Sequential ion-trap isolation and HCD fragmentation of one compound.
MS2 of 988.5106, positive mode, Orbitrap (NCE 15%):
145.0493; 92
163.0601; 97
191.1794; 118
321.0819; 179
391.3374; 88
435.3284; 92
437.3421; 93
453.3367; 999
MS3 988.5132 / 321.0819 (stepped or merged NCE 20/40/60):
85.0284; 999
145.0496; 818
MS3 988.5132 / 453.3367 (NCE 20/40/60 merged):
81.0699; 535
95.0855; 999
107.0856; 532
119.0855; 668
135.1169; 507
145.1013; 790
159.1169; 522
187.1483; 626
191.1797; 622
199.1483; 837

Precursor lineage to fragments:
C48H78NO20+, minus C36H61NO10 gives C12H17O10+
Question: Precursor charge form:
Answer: [M+NH4]+
Question: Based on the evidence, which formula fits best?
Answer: C48H74O20
Question: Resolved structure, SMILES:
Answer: CC1(C)CC2C3=CCC4C5(C)CCC(OC6OC(C(=O)O)C(O)C(O)C6OC6OC(CO)C(O)C(O)C6O)C(C)(C)C5CCC4(C)C3(C)C=CC2(C(=O)O)CC1OC1OC(CO)C(O)C(O)C1O
